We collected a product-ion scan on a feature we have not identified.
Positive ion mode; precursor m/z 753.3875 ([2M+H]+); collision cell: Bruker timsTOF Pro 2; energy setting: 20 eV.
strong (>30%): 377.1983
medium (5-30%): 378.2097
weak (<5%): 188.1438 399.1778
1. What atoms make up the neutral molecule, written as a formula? C22H24N4O2
2. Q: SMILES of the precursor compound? Cc1[nH]c2ccnn2c(=O)c1CC(=O)N1c2ccccc2C2(C)CCCCC12
